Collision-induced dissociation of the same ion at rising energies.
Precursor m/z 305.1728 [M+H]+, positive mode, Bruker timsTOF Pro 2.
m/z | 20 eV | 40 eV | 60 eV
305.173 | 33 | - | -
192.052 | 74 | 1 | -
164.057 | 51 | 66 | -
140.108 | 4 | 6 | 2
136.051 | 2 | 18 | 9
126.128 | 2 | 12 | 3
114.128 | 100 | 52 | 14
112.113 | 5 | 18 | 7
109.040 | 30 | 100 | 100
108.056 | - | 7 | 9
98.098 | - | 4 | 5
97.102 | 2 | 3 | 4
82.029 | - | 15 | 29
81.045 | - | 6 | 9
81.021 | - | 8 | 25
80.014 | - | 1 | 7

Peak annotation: 192.052 C7H6N5O2+, 164.057 C6H6N5O+, 126.128 C8H16N+, 114.128 C7H16N+, 112.113 C7H14N+, 82.029 C4H4NO+
Neutral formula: C14H20N6O2
Please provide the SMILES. CC1CC(C)CN(C(=O)Cn2nnc3c(cnn3C)c2=O)C1
